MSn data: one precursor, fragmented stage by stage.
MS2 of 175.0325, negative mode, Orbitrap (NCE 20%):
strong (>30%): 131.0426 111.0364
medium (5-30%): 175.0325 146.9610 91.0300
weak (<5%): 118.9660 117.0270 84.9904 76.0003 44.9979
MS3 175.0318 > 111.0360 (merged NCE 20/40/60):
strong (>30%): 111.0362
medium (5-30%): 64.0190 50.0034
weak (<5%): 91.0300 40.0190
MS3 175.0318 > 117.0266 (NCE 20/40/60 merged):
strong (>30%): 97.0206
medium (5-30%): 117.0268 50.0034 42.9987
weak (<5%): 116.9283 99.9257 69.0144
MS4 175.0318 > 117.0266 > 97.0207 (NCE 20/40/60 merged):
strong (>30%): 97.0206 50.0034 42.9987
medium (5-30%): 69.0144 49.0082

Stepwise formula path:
C6H5F2N2O2- -(CHFO2)-> C5H4FN2-
C6H5F2N2O2- -(C2H2O2)-> C4H3F2N2- -(FH)-> C4H2FN2-
How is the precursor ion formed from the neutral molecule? [M-H]-
Provide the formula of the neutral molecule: C6H6F2N2O2
Proposed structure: O=C(O)Cn1ccc(C(F)F)n1
